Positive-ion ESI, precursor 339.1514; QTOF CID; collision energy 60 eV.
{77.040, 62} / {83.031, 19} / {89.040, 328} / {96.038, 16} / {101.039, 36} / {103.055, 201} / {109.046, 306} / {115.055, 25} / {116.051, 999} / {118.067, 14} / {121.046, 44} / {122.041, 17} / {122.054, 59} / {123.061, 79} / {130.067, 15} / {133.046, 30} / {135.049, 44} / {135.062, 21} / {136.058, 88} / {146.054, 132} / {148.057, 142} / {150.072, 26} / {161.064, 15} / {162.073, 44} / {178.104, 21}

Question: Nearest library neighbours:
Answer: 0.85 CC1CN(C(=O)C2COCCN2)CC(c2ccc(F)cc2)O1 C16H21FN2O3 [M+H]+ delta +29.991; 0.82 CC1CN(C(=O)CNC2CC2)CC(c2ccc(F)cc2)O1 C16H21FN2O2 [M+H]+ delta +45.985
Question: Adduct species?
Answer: [M+H]+
Question: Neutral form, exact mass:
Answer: 338.1431
Question: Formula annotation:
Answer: C20H19FN2O2
Question: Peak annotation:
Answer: 148.057 C9H7FN+, 146.054 C10H7F+, 136.058 C8H7FN+, 123.061 C8H8F+, 109.046 C7H6F+
Question: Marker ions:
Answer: 109.046 = fluorobenzyl
Question: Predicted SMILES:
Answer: c1cc(CC(=O)N2CC(C)OC(c3ccc(F)cc3)C2)ccc1C#N
